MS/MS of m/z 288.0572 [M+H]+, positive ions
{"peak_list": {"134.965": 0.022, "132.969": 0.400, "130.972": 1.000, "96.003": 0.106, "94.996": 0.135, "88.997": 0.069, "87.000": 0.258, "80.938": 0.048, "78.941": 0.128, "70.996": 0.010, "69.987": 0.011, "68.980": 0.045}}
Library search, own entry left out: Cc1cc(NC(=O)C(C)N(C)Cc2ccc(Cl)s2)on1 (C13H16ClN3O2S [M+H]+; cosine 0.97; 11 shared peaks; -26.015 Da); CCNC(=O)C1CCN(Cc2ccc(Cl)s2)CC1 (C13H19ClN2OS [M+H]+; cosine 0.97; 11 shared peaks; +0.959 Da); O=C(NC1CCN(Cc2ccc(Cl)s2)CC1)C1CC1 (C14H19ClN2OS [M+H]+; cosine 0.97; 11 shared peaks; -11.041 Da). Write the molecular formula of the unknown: C11H14ClN3O2S. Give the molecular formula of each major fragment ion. 130.972 C5H4ClS+, 96.003 C5H4S+, 94.996 C5H3S+. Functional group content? amide, tertiary amine, pyrrolidine, thiophene, aryl chloride. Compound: 1-[(5-chlorothiophen-2-yl)methyl]pyrrolidine-3,4-dicarboxamide. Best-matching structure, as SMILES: NC(=O)C1CN(Cc2ccc(Cl)s2)CC1C(N)=O. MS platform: Bruker timsTOF Pro 2. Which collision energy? 60 eV. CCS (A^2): 162.8.
